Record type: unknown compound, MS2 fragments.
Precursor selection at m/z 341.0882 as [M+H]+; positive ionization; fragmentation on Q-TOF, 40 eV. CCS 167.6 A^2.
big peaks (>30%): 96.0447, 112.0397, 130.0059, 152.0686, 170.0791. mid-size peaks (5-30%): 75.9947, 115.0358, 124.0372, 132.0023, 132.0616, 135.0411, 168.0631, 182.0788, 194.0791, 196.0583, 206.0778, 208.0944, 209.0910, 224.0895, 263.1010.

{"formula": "C13H16ClF3N2O3", "smiles": "Cc1noc(Cl)c1CCC(=O)N1CCCC(O)(C(F)(F)F)C1"}
